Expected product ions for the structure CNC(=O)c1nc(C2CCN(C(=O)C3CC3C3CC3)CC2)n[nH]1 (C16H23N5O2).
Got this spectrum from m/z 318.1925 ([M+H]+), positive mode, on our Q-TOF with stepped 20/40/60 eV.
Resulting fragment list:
77.0391 (I=24) "C6H5+"; 79.0550 (I=75) "C6H7+"; 81.0706 (I=129) "C6H9+"; 94.0658 (I=22) "C6H8N+"; 109.0654 (I=48) "C7H9O+"; 123.0919 (I=98); 162.0663 (I=31) "C8H8N3O+"; 179.0933 (I=233) "C8H11N4O+"; 208.1198 (I=28) "C9H14N5O+"; 210.1356 (I=999) "C9H16N5O+"; 236.1152 (I=116) "C10H14N5O2+"; 318.1930 (I=566) "C16H24N5O2+"
Collision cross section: 171.2
